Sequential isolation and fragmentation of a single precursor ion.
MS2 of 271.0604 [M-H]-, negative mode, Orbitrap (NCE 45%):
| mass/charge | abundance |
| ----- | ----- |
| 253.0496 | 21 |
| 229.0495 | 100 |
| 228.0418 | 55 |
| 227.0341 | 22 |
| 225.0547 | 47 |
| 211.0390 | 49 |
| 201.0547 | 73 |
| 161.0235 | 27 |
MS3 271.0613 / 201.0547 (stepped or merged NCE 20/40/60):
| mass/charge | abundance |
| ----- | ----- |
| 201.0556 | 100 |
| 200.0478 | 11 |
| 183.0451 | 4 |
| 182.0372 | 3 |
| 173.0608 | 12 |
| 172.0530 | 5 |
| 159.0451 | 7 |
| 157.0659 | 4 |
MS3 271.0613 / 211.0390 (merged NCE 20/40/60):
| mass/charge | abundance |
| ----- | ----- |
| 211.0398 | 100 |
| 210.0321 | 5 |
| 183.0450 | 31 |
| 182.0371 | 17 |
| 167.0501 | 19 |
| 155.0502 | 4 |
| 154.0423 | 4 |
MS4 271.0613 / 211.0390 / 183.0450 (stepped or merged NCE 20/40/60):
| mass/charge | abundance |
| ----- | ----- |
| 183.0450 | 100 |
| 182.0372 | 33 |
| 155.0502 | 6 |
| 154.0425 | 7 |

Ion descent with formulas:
C15H11O5-, minus C3H2O2 gives C12H9O3-
C15H11O5-, minus C2H4O2 gives C13H7O3-, minus CO gives C12H7O2-
1. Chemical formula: C15H12O5
2. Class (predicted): Organic oxygen compounds / Organooxygen compounds
3. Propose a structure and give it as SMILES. O=C1COc2cc(O)ccc2-c2cc(O)c(O)cc2C1
4. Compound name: Protosappanin A
5. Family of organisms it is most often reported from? Fabaceae
